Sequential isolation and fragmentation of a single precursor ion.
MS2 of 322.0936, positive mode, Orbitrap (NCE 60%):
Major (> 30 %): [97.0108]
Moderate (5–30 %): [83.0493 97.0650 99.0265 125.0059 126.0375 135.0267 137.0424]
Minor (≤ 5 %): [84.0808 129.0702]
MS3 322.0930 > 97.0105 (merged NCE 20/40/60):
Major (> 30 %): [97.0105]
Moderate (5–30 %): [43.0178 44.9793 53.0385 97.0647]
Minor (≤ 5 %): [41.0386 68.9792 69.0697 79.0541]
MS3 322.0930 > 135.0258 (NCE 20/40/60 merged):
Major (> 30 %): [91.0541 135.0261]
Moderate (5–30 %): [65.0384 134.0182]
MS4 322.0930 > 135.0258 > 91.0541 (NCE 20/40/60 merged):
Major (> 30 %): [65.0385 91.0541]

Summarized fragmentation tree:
C16H20NO2S2+ -(C11H15NO2S)-> C5H5S+
C16H20NO2S2+ -(C8H13NO2S)-> C8H7S+ -(CS)-> C7H7+
- Note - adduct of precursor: [M+H]+
- What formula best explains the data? C16H19NO2S2
- Enter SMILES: O=C(Cc1cccs1)NCC1(c2cccs2)CCOCC1
